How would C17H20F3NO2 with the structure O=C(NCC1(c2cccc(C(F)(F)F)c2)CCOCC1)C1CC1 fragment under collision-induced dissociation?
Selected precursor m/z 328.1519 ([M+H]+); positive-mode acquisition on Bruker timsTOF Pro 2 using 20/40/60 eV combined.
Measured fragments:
- MAJOR: 260.127 308.146 328.153
- MODERATE: 159.042 197.058 199.073 243.100
- MINOR: 69.034 173.058 177.052 180.102 213.089 223.094 225.089 240.120 286.144
CCS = 171.4
